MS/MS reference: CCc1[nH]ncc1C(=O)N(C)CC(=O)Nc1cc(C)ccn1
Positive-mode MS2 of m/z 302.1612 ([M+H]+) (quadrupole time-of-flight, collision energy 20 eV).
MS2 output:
**Big peaks (above 30% of base peak)** 194.093 [C9H12N3O2+]	123.056 [C6H7N2O+]	180.113 [C9H14N3O+]
**Mid-size peaks (5-30%)** 166.098 [C8H12N3O+]	149.071 [C8H9N2O+]	109.076 [C6H9N2+]	284.151 [C15H18N5O+]
**Small peaks (below 5%)** 302.161 [C15H20N5O2+]
